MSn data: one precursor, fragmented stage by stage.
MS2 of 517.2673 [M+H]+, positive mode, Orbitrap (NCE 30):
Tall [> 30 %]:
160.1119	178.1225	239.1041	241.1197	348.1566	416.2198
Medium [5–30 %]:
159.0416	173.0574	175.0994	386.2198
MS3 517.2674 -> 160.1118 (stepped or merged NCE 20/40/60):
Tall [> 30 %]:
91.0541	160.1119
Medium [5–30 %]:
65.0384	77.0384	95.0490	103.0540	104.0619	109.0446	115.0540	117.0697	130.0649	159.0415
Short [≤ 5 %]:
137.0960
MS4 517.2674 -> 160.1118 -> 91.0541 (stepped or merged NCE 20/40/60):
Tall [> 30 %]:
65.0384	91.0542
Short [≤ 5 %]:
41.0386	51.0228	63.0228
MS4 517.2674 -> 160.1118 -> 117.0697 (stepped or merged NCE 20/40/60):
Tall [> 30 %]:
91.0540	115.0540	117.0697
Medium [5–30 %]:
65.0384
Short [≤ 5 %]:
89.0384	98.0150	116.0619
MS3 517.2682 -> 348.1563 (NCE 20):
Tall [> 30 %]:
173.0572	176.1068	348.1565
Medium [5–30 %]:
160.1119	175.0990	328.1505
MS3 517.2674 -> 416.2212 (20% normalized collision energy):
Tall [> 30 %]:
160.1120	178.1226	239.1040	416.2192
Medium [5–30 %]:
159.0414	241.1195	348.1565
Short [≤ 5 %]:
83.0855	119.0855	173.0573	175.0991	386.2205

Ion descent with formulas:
C29H36F3N2O3+ -(C18H22F3NO3)-> C11H14N+ -(C2H5N)-> C9H9+
C29H36F3N2O3+ -(C2H6F3N)-> C27H30NO3+
State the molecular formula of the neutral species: C29H35F3N2O3. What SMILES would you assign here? CCc1cc(C(C)=NOCc2ccc(C3CCCCC3)c(C(F)(F)F)c2)ccc1CN1CC(C(=O)O)C1. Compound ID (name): Siponimod.
